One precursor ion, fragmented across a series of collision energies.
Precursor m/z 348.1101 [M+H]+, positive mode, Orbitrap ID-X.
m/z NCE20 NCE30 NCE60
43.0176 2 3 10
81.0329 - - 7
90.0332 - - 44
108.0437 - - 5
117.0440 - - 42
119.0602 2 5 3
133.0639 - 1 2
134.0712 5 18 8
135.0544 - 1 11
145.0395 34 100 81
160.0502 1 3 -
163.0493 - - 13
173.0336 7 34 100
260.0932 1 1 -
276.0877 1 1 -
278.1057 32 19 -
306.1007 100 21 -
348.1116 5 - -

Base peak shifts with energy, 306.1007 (C16H12N5O2+) first, then 173.0336 (C9H5N2O2+) at the top of the ramp.
Which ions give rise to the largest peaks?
306.1007 C16H12N5O2+, 173.0336 C9H5N2O2+, 145.0395 C8H5N2O+, 134.0712 C7H8N3+, 117.0440 C7H5N2+, 90.0332 C6H4N+
Molecular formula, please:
C18H13N5O3
Resolved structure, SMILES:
Cc1nc(-c2cccc(NC(=O)c3ccc(-c4ncon4)cc3)c2)no1
